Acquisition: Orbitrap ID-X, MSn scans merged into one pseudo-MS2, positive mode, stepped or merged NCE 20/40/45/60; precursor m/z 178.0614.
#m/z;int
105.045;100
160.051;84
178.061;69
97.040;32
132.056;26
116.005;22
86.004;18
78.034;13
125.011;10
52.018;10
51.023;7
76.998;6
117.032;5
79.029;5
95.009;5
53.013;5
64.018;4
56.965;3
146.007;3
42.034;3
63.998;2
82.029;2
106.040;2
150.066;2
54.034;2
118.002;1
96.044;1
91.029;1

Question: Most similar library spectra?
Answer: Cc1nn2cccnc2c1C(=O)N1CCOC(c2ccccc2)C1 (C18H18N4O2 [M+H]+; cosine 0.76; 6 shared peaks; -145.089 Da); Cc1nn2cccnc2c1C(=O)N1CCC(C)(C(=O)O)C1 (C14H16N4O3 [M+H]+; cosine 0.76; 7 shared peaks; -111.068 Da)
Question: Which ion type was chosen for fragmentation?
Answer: [M+H]+
Question: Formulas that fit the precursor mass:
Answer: C8H7N3O2 (+1.7 ppm), C5H8FN3O3 (-4.8 ppm)
Question: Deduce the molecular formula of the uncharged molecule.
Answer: C8H7N3O2
Question: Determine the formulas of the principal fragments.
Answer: 160.051 C8H6N3O+; 132.056 C7H6N3+; 117.032 C6H3N3+
Question: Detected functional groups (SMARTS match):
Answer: carboxylic acid; pyrazole; pyrimidine
Question: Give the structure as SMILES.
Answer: Cc1nn2cccnc2c1C(=O)O
